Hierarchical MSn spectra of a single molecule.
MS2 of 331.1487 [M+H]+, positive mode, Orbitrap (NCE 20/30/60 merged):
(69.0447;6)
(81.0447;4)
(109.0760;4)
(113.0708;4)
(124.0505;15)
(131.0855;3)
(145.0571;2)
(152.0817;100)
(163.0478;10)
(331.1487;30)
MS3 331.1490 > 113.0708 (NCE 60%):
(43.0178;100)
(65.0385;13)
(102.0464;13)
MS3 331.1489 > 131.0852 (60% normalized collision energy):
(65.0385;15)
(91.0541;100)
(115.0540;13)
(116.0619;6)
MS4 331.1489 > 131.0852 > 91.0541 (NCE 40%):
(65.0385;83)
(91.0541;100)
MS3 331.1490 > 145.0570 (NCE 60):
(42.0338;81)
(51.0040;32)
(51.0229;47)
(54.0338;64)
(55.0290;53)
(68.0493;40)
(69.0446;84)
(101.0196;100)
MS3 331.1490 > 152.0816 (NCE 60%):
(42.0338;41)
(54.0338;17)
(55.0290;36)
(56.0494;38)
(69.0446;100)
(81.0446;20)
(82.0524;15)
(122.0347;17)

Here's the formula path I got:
C13H18F3N6O+ -(C7H11FN4O)-> C6H7F2N2+
C13H18F3N6O+ -(C6H8F3N3)-> C7H10N3O+
FORMULA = C13H17F3N6O
SMILES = C(=O)(NCc1cc(C(F)(F)F)nn1C)Nc1cn(C)nc1CC
